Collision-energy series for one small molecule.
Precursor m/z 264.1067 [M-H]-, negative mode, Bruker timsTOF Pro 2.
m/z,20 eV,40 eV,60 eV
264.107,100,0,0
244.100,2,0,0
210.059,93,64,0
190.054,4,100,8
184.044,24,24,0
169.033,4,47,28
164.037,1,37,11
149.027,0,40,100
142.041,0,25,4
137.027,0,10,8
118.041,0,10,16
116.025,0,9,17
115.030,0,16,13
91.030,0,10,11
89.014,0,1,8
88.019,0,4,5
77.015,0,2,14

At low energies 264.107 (C12H12F2N5-) dominates the spectrum; 149.027 (C6H2FN4-) does so at high energies.
Q: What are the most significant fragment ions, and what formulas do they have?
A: 210.059 C8H6F2N5-, 190.054 C8H5FN5-, 184.044 C6H4F2N5-, 169.033 C6H3F2N4-, 164.037 C6H3FN5-, 149.027 C6H2FN4-
Q: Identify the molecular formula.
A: C12H13F2N5
Q: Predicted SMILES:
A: FC(F)c1nnc2ccc(NC3CC=CCC3)nn12
